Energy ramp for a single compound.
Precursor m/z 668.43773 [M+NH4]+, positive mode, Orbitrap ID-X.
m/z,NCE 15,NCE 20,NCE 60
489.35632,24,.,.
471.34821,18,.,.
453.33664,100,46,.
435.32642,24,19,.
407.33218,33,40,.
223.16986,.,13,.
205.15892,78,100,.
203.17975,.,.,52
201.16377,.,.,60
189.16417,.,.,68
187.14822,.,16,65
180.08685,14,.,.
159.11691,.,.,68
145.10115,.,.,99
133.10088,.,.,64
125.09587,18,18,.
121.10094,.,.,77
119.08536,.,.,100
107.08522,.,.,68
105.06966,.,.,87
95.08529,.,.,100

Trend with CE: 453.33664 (C30H45O3+) dominant early, 119.08536 (C9H11+) dominant late.
1. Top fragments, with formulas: 489.35632 C30H49O5+; 471.34821 C30H47O4+; 453.33664 C30H45O3+; 435.32642 C30H43O2+; 407.33218 C29H43O+; 223.16986 C14H23O2+; 205.15892 C14H21O+; 203.17975 C15H23+
2. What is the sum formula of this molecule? C36H58O10
3. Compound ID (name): Arjunglucoside II
4. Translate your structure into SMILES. CC1(C)CCC2(C(=O)OC3OC(CO)C(O)C(O)C3O)CCC3(C)C(=CCC4C5(C)CC(O)C(O)C(C)(CO)C5CCC43C)C2C1
5. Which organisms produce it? Combretum quadrangulare, Terminalia engleri and 5 more
